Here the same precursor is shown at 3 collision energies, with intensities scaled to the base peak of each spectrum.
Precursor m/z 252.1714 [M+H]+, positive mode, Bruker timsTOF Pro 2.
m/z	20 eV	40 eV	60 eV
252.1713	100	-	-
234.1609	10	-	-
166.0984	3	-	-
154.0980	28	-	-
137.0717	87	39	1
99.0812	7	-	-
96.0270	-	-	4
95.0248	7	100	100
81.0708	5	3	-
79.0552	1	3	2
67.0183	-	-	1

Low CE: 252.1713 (C13H22N3O2+) most intense. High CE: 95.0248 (C4H3N2O+) most intense.
{"fragments": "154.0980 C7H12N3O+, 137.0717 C7H9N2O+, 95.0248 C4H3N2O+", "formula": "C13H21N3O2", "smiles": "CC(C)n1ccc(C(=O)NCC2CCCCO2)n1"}
